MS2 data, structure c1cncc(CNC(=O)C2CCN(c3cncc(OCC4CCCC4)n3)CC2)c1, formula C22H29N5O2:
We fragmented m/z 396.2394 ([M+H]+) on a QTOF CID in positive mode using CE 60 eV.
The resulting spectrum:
strong (30-100%): 124.051 178.097 150.066. medium (5-30%): 92.050 206.093 109.076 188.082 95.024 94.065 122.072. weak (0-5%): 84.080 96.055 80.050 95.061 176.082 136.051 160.087 149.058 106.066 143.061.
CCS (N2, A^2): 194.3
